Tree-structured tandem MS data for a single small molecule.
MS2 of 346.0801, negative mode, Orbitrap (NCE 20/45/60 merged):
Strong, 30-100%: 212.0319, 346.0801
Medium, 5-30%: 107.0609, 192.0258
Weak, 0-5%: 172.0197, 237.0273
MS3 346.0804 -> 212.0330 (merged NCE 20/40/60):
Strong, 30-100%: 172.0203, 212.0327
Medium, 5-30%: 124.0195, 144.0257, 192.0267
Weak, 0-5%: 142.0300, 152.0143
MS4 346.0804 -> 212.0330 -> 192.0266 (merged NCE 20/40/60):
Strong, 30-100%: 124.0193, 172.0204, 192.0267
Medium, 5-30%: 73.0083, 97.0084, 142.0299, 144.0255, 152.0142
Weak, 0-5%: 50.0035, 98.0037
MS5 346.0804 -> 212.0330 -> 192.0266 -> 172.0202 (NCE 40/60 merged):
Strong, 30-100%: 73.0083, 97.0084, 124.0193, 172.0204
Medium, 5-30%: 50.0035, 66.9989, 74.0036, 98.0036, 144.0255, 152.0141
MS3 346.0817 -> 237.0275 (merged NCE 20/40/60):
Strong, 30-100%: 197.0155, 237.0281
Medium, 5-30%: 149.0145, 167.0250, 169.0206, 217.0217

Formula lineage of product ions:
C17H11F3N3O2- -(C7H6N2O)-> C10H5F3NO- -(FH)-> C10H4F2NO- -(FH)-> C10H3FNO-
Determine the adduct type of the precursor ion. [M-H]-. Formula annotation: C17H12F3N3O2. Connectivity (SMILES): Cc1ccnc(NC(=O)c2c[nH]c3c(C(F)(F)F)cccc3c2=O)c1. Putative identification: 4-hydroxy-N-(4-methylpyridin-2-yl)-8-(trifluoromethyl)quinoline-3-carboxamide.
